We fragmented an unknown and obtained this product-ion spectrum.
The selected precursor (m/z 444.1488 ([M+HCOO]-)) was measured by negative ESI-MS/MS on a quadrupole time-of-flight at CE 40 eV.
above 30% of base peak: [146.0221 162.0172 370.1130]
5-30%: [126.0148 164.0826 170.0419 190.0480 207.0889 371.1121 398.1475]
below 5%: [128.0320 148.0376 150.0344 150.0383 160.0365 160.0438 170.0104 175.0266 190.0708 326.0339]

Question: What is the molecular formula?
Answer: C17H20F3N5O3
Question: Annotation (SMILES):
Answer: CCOc1nc(C(F)(F)F)ccc1C(=O)NC1CCc2nc(COC)nn2C1
